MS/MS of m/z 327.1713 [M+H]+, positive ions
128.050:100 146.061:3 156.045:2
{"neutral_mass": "326.1630", "formula": "C19H22N2O3", "precursor_ion": "C19H23N2O3+", "fragments": "128.050 C9H6N+", "smiles": "CCOC(=O)CC1CCN(C(=O)c2nccc3ccccc23)CC1", "name": "ethyl 2-[1-(isoquinoline-1-carbonyl)piperidin-4-yl]acetate", "instrument": "Bruker timsTOF Pro 2", "collision_energy": "40 eV", "ccs": "175.2"}
